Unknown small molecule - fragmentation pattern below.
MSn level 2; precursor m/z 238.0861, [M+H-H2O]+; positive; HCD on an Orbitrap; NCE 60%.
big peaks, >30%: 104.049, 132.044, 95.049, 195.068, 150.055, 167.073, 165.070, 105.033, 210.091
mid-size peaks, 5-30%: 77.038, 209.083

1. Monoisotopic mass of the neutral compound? 255.0895
2. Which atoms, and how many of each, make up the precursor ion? C15H12NO2+
3. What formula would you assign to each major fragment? 195.068 C13H9NO+; 132.044 C8H6NO+; 104.049 C7H6N+
4. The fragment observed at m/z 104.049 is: C7H6N+
5. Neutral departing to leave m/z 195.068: C2H3O
6. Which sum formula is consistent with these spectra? C15H13NO3
7. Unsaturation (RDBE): 10
8. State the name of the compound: Amfenac
9. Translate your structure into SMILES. Nc1c(CC(=O)O)cccc1C(=O)c1ccccc1
